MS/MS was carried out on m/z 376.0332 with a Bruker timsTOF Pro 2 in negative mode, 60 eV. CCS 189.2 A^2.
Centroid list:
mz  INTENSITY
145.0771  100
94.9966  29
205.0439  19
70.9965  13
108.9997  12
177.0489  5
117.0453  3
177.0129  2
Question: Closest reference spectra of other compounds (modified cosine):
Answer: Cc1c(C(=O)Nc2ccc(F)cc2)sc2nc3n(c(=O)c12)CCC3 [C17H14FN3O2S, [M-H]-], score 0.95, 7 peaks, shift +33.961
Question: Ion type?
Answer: [M-H]-
Question: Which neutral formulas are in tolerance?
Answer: C9H15Cl2F2N7OS (+0.2 ppm), C17H13ClFN3O2S (+1.0 ppm), C10H17Cl2N3O8 (+3.2 ppm), C19H12N3O2PS (+4.5 ppm); 170 CHNOPSFCl formulas within 10 ppm
Question: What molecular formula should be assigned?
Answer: C17H13ClFN3O2S
Question: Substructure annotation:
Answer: amide; benzene ring; thiophene; pyrimidine; aryl fluoride; aryl chloride
Question: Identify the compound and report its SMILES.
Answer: n12c(nc3sc(C(=O)Nc4ccc(F)c(Cl)c4)c(C)c3c1=O)CCC2
